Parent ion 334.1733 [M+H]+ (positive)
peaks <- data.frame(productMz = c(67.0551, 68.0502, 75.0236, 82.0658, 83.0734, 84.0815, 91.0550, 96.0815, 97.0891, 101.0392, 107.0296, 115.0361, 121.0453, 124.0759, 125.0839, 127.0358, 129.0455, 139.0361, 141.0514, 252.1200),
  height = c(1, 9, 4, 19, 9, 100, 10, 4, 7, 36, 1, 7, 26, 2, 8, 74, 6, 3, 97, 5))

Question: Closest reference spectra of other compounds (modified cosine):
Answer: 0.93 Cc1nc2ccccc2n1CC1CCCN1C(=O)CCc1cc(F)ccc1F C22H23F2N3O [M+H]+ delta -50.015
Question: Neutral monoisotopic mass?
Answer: 333.1653
Question: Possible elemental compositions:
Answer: C18H21F2N3O (+2.3 ppm), C16H26F2NO2P (-2.7 ppm), C12H24ClN7O2 (-5.9 ppm); 32 CHNOPSFCl formulas within 10 ppm
Question: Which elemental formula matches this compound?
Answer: C18H21F2N3O
Question: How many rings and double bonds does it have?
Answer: 9
Question: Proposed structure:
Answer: Cc1nccn1CC1CCCN1C(=O)CCc1cccc(F)c1F
Question: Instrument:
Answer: Bruker timsTOF Pro 2
Question: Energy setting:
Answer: 60 eV
Question: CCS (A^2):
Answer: 168.4
